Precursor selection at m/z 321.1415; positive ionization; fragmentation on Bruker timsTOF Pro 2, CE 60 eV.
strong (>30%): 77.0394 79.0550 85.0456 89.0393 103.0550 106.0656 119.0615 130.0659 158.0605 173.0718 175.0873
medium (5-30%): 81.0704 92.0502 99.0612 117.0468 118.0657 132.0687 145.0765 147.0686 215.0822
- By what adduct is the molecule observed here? [M+H]+
- Molecular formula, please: C17H18F2N2O2
- Assigned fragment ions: 158.0605 C10H8NO+; 106.0656 C7H8N+; 85.0456 C5H6F+
- SMILES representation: Cc1coc(-c2cccc(NC(=O)CC3CCCC3(F)F)c2)n1
